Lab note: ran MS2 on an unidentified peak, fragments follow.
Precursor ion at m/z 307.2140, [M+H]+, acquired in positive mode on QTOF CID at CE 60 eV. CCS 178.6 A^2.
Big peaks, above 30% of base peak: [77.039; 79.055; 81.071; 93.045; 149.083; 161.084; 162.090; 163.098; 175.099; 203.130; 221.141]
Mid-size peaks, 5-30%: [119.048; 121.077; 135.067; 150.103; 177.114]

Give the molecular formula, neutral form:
C16H26N4O2
Inferred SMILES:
COC1CC(Nc2cc(N3CCCC3CO)ncn2)C1(C)C
